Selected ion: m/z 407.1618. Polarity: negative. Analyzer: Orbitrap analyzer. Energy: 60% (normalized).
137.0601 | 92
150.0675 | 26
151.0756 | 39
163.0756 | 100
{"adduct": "[M+Cl]-", "candidate_formulas": "C16H29N4O4P (-0.7 ppm), C15H33O8P (+2.9 ppm), C22H28O5 (-3.4 ppm); 30 CHNOPSFCl formulas within 5 ppm", "formula": "C22H28O5", "precursor_ion": "C22H28ClO5-", "fragments": "163.0756 C10H11O2-, 151.0756 C9H11O2-, 137.0601 C8H9O2-", "class": "Steroids and steroid derivatives / Hydroxysteroids", "smiles": "CC1CC2C3CCC4=CC(=O)C=CC4(C)C3C(=O)CC2(C)C1(O)C(=O)CO", "name": "meprednisone"}
